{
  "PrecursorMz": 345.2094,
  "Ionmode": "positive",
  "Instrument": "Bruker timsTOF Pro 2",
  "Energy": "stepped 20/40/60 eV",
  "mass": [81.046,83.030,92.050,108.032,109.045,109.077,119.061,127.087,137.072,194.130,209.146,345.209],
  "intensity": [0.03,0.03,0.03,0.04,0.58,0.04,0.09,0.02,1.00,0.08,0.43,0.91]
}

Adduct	[M+H]+
Formula	C19H25FN4O
Smiles	CCCc1[nH]ncc1C(=O)N1CCCN(Cc2ccc(F)cc2)CC1
Name	1-[(4-fluorophenyl)methyl]-4-(5-propyl-1H-pyrazole-4-carbonyl)-1,4-diazepane
